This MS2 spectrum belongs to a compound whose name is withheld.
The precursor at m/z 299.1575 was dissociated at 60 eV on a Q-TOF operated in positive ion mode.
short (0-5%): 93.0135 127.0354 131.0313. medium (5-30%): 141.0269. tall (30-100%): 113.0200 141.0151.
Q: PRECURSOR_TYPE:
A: [M+H]+
Q: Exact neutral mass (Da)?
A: 298.1493
Q: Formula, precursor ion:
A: C15H21F2N2O2+
Q: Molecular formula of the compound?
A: C15H20F2N2O2
Q: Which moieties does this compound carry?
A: amide; primary amine; benzene ring; piperidine; aryl fluoride
Q: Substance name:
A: 3-{[1-(3,4-difluorobenzoyl)piperidin-4-yl]oxy}propan-1-amine
Q: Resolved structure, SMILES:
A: NCCCOC1CCN(C(=O)c2ccc(F)c(F)c2)CC1
